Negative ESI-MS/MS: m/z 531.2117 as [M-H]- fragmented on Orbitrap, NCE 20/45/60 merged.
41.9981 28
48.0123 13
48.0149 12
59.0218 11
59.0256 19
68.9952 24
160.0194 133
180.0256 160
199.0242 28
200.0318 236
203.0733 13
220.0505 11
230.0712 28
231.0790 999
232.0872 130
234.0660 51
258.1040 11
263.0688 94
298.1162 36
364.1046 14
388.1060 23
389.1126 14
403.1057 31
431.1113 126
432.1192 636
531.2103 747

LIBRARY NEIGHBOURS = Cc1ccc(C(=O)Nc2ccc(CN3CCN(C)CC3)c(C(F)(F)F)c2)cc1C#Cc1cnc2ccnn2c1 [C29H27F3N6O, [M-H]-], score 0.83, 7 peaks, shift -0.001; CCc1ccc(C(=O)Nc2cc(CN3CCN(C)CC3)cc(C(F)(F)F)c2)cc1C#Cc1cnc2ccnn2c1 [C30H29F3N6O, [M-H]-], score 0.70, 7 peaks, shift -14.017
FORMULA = C29H27F3N6O
PRECURSOR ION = C29H26F3N6O-
GROUPS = amide, tertiary amine, benzene ring, pyridine, piperazine, pyrazole, trifluoromethyl
SMILES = CN1CCN(Cc2ccc(NC(=O)c3ccc(C)c(C#Cc4cnc5[nH]ncc5c4)c3)cc2C(F)(F)F)CC1
